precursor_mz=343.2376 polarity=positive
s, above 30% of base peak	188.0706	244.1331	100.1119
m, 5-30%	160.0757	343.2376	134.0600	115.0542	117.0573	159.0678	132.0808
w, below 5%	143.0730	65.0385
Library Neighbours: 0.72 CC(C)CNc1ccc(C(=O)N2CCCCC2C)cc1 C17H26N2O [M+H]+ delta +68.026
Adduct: [M+H]+
Neutral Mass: 342.2307
Formula: C21H30N2O2
Precursor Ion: C21H31N2O2+
Smiles: Cc1[nH]c2ccc(OCC(C)C)cc2c(=O)c1CN1CCC(C)CC1
Instrument: Orbitrap ID-X, MSn scans merged into one pseudo-MS2
Collision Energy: stepped or merged NCE 20/30/40/60
